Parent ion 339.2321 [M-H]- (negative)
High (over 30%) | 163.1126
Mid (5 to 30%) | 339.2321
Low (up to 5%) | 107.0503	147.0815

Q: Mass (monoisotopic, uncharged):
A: 340.2402
Q: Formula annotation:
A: C23H32O2
Q: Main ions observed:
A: 163.1126 C11H15O-
Q: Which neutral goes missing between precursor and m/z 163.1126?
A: C12H16O
Q: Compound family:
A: Benzenoids > Benzene and substituted derivatives
Q: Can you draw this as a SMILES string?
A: Cc1cc(Cc2cc(C)cc(C(C)(C)C)c2O)c(O)c(C(C)(C)C)c1
Q: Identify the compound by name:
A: Antioxidant 2246
Q: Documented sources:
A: Aspergillus fumigatus
Q: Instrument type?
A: Orbitrap ID-X, MSn scans merged into one pseudo-MS2
Q: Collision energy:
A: stepped or merged NCE 20/40/45/60
